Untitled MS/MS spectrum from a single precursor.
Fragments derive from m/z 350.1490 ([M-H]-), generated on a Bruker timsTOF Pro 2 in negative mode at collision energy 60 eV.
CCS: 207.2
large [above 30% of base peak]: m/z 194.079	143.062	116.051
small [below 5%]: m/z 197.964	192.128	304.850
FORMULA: C18H20F3N3O
SMILES: O=C(NCc1ccc(-c2c[nH]cn2)cc1)C1CCC(C(F)(F)F)CC1
